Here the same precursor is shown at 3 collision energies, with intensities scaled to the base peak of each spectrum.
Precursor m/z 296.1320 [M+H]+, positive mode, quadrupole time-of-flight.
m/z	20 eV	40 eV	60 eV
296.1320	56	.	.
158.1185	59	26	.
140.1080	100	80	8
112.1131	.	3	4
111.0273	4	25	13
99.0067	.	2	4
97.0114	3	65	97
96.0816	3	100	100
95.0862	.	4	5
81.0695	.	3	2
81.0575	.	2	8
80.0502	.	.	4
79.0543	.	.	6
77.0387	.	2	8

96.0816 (C6H10N+) becomes the base peak at high energy, while 140.1080 (C8H14NO+) holds that role at low energy.
FRAGMENTS: 158.1185 C8H16NO2+; 140.1080 C8H14NO+; 111.0273 C6H7S+; 97.0114 C5H5S+; 96.0816 C6H10N+
FORMULA: C15H21NO3S
SMILES: O=C(O)CCC1CCCN(C(=O)CCc2ccsc2)C1
NAME: 3-{1-[3-(thiophen-3-yl)propanoyl]piperidin-3-yl}propanoic acid
